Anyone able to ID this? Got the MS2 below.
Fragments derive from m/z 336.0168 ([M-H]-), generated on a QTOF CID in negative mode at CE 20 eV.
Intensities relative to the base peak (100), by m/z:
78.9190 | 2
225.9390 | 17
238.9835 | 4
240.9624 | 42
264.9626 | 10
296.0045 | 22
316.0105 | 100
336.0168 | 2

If [M-H]- is correct, the neutral compound is 336.0168 + 1.0073 = 337.0241 Da.
The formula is C11H14BrF2N3O2 (+1.0 ppm, RDBE 5).
With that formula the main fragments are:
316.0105 C11H12BrFN3O2-, loss of hydrogen fluoride (FH)
296.0045 C11H11BrN3O2-, loss of F2H2
240.9624 C8H6BrN2O2-, loss of C3H7F2N
Spectrum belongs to 1-(5-bromo-6-methoxy-4-methylpyridin-3-yl)-3-(2,2-difluoroethyl)-3-methylurea (C11H14BrF2N3O2); structure given as COc1ncc(NC(=O)N(C)CC(F)F)c(C)c1Br.
